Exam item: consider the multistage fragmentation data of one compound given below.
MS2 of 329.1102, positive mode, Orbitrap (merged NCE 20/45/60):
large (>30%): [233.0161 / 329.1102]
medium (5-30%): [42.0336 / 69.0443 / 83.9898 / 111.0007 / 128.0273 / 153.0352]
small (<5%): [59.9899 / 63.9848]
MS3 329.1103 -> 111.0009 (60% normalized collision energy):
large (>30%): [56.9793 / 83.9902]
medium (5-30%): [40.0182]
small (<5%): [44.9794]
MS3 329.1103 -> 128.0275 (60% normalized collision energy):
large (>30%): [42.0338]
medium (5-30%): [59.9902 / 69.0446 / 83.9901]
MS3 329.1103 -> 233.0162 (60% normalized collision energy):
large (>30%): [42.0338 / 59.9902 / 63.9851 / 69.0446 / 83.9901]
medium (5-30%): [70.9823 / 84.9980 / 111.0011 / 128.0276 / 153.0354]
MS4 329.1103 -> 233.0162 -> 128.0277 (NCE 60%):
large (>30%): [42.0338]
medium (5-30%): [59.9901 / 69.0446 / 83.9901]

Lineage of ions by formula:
C13H21N4O2S2+ -(C7H12)-> C6H9N4O2S2+
Question: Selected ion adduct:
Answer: [M+H]+
Question: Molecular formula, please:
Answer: C13H20N4O2S2
Question: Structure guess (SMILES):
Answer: Cc1nn2c(S(=O)(=O)NC3CCCCCC3)c(C)nc2s1
